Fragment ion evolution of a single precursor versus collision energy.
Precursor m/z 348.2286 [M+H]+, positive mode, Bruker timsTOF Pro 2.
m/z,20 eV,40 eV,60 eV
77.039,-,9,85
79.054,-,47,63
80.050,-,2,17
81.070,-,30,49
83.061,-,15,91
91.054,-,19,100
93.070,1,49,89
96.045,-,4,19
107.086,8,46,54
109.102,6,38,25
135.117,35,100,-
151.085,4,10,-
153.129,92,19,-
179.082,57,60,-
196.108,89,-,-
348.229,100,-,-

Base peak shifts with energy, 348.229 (C19H30N3O3+) first, then 91.054 (C7H7+) at the top of the ramp.
{"formula": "C19H29N3O3", "smiles": "n1oc(CCCC(=O)NC2CCOC3(CCCCC3)C2)nc1C1CC1"}
